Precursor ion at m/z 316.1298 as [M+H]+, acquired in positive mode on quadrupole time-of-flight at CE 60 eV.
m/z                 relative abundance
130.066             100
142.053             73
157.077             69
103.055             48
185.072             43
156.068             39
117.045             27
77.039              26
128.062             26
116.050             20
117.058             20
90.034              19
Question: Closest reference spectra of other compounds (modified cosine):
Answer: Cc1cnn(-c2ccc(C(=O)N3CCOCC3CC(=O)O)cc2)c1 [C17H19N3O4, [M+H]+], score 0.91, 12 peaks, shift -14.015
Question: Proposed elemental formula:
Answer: C16H17N3O4
Question: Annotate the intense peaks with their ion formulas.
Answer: 185.072 C11H9N2O+; 157.077 C10H9N2+; 156.068 C10H8N2+; 142.053 C9H6N2+; 130.066 C9H8N+; 117.058 C8H7N+; 116.050 C8H6N+; 77.039 C6H5+
Question: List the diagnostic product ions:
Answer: 77.039 = phenyl
Question: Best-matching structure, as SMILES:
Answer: Cc1cnn(-c2ccc(C(=O)N3CCOCC3C(=O)O)cc2)c1
